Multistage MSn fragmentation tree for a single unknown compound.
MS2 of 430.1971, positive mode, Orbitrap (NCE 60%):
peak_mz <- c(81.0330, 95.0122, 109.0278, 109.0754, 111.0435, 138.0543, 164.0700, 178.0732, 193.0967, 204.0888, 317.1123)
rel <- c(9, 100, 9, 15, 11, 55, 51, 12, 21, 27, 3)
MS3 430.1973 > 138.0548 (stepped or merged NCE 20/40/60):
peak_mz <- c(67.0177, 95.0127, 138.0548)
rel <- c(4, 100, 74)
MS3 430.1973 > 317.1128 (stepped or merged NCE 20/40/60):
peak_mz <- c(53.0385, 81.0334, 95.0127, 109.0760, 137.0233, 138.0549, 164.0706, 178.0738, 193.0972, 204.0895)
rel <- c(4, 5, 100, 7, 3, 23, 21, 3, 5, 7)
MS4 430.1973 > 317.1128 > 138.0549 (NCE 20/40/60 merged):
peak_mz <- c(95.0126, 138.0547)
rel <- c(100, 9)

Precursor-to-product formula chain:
C22H28N3O6+ -(C15H20N2O4)-> C7H8NO2+
C22H28N3O6+ -(C6H11NO)-> C16H17N2O5+ -(C9H9NO3)-> C7H8NO2+
1. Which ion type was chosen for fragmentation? [M+H]+
2. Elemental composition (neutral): C22H27N3O6
3. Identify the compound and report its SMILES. O=C(c1ccco1)N1CCN(Cc2cc(=O)c(OCC(=O)N3CCCCC3)co2)CC1
